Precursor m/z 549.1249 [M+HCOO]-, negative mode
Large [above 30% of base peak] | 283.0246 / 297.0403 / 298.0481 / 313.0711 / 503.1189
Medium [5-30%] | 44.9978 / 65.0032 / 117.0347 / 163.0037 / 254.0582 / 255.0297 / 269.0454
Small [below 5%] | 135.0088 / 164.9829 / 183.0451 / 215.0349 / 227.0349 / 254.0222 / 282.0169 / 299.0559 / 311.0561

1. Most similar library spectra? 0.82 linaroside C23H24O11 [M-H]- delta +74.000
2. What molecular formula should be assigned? C24H24O12
3. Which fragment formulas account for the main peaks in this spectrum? 503.1189 C24H23O12-, 298.0481 C16H10O6-, 297.0403 C16H9O6-
4. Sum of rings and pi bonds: 13
5. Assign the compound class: Flavonoids
6. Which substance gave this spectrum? Comanthosid A
7. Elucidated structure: COC(=O)C1OC(Oc2cc3oc(-c4ccc(OC)cc4)cc(=O)c3c(O)c2OC)C(O)C(O)C1O
8. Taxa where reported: Comanthosphace japonica
9. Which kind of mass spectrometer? Orbitrap ID-X, MSn scans merged into one pseudo-MS2
10. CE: merged NCE 15/20/40/60
